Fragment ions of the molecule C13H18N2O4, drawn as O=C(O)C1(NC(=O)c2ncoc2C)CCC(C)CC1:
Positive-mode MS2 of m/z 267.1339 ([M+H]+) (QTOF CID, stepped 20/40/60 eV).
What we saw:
> 30 %: 110.0238 [C5H4NO2+] / 221.1291 [C12H17N2O2+] | 5–30 %: 68.0130 [C3H2NO+] / 95.0855 [C7H11+] / 127.0504 [C5H7N2O2+] | ≤ 5 %: 112.1124 [C7H14N+]
Ion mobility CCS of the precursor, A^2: 156.3
